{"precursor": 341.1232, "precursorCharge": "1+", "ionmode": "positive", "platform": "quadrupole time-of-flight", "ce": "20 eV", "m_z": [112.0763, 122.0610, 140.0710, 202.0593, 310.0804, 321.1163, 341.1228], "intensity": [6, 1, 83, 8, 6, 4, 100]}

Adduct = [M+H]+
Formula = C15H15F3N4O2
Smiles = c1c(NC(=O)C2CCN(C)C(=O)C2)cc(C(F)(F)F)c2cn[nH]c12
